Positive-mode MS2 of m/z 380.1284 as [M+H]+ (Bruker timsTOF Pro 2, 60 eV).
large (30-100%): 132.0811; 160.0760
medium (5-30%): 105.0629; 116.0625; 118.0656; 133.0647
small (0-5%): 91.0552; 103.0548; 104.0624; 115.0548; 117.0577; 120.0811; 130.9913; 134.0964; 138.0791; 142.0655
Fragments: 160.0760 C10H10NO+; 142.0655 C10H8N+; 134.0964 C9H12N+; 133.0647 C9H9O+; 132.0811 C9H10N+; 118.0656 C8H8N+; 116.0625 C9H8+; 115.0548 C9H7+
Diagnostic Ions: 91.0552 = benzyl/tropylium
Formula: C17H21N3O5S
Smiles: c1ccc(N(C)S(=O)(=O)c2cnn(C3CCOC3)c2)cc1CCC(=O)O
